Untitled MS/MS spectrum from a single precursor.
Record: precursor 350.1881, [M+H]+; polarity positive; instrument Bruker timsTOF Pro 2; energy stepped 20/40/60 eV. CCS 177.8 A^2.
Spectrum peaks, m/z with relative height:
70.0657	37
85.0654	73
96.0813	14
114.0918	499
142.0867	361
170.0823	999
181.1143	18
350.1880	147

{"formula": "C18H24FN3O3", "smiles": "CN1CCCN(C(=O)CN2CCCCC(O)C2=O)c2cc(F)ccc21"}
